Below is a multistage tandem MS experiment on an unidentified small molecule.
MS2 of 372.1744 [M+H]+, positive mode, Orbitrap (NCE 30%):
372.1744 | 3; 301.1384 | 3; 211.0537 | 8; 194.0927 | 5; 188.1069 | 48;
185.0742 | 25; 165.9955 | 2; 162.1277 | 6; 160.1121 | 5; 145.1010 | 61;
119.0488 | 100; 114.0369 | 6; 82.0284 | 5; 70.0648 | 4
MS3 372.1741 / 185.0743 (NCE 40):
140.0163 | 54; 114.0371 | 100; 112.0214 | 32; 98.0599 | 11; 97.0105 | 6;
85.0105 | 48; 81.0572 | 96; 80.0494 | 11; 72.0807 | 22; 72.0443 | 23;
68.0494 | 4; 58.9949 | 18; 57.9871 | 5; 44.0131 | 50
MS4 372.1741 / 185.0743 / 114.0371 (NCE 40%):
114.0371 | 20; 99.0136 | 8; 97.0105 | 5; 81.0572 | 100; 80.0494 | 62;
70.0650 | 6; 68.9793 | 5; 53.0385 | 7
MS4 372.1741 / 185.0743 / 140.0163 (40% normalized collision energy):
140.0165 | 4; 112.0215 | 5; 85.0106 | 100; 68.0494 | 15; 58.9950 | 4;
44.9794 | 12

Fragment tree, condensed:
C20H26N3O2S+, minus C12H13NO gives C8H13N2OS+, minus C3H5NO gives C5H8NS+
C20H26N3O2S+, minus C12H13NO gives C8H13N2OS+, minus C2H7N gives C6H6NOS+
formula	C20H25N3O2S
smiles	CCNC(=O)c1cc(NC(=O)N2CCCC2c2cccc(C)c2)c(C)s1
